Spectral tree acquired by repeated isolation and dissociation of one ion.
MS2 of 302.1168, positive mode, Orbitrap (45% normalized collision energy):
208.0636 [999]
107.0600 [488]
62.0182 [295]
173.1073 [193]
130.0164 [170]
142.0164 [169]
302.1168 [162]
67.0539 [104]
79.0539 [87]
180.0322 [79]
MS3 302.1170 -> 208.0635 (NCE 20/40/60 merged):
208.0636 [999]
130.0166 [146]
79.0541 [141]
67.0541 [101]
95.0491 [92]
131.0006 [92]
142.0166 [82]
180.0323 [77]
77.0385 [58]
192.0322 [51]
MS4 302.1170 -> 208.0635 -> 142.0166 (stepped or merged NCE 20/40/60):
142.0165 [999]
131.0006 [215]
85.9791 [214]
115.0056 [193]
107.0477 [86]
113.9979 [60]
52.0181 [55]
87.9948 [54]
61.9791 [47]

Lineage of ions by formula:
C15H17ClN5+ -(C5H6N2)-> C10H11ClN3+ -(C5H6)-> C5H5ClN3+
Q: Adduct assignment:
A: [M+H]+
Q: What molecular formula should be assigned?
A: C15H16ClN5
Q: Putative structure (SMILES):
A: Clc1cnc(N2CCC3CN(c4ccccn4)CC32)nc1
Q: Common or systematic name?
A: 5-chloro-2-[5-(pyridin-2-yl)-octahydropyrrolo[3,4-b]pyrrol-1-yl]pyrimidine
